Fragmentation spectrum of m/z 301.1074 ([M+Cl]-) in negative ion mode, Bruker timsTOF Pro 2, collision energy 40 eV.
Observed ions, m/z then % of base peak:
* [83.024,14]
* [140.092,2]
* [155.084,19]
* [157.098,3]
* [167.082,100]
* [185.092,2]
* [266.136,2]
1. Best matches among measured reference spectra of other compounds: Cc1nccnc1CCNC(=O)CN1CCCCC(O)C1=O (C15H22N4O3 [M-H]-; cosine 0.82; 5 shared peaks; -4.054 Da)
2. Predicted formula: C12H18N4O3
3. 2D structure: O=C(CN1CCCCC(O)C1=O)NCc1ncc[nH]1
